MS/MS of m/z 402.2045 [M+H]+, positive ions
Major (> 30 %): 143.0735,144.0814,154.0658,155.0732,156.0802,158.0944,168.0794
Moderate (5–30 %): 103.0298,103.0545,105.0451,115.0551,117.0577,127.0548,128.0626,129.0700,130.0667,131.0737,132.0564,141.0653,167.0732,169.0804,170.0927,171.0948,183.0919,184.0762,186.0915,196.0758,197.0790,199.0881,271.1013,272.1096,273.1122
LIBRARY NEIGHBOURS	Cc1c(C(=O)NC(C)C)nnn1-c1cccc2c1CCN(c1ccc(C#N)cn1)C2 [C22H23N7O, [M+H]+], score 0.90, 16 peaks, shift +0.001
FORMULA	C22H23N7O
PRECURSOR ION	C22H24N7O+
SMILES	CCCNC(=O)c1nnn(-c2cccc3c2CCN(c2ncccc2C#N)C3)c1C
INSTRUMENT	Bruker timsTOF Pro 2
COLLISION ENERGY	60 eV
CCS	201.8
